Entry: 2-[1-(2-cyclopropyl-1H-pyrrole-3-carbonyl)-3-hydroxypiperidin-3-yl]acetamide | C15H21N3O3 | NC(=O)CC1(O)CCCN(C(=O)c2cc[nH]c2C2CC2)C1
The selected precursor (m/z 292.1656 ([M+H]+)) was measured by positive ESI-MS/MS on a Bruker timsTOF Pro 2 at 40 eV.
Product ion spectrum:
77.040:3 79.054:17 82.065:6 96.081:22 106.066:100 124.077:3 134.061:46 141.103:10 159.113:14
